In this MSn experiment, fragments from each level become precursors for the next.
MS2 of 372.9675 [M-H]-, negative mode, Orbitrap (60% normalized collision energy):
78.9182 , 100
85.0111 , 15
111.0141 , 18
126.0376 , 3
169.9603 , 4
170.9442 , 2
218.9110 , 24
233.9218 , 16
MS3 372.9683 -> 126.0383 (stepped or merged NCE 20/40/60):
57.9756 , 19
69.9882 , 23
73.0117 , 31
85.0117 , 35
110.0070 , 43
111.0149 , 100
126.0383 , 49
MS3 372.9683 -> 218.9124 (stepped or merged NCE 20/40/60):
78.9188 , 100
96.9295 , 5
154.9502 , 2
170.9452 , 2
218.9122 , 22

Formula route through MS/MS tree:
C13H14BrN2O2S2- -(C7H6BrNO2S)-> C6H8NS-
C13H14BrN2O2S2- -(C7H10N2S)-> C6H4BrO2S-
1. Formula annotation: C13H15BrN2O2S2
2. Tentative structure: Cc1nc(C)c(CCNS(=O)(=O)c2ccc(Br)cc2)s1
